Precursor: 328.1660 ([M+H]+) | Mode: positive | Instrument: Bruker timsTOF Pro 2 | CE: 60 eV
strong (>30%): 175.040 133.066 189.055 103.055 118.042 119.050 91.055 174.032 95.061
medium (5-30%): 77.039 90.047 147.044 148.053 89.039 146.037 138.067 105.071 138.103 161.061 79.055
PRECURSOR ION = C18H22N3O3+
DIAGNOSTIC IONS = 77.039 = phenyl
FORMULA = C18H21N3O3
SMILES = CCn1nc(C)c(NC(=O)c2oc3c(OC)cccc3c2C)c1C
